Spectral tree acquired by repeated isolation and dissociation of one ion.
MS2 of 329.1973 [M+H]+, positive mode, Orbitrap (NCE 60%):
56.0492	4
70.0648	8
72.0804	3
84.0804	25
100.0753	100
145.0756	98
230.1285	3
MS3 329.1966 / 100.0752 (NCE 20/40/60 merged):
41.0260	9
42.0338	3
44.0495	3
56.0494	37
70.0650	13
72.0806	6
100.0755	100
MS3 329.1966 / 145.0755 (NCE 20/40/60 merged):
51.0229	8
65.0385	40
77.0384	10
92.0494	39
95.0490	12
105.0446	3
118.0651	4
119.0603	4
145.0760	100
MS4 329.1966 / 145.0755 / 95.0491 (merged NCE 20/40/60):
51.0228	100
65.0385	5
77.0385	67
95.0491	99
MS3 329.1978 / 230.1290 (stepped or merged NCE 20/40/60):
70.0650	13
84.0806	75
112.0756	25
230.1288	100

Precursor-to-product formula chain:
C18H25N4O2+, minus C13H15N3O gives C5H10NO+
C18H25N4O2+, minus C9H16N2O2 gives C9H9N2+
C18H25N4O2+, minus C5H9NO gives C13H16N3O+
1. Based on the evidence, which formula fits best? C18H24N4O2
2. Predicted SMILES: O1CCN(Cc2nc3ccccc3n2CC(=O)N2CCCC2)CC1
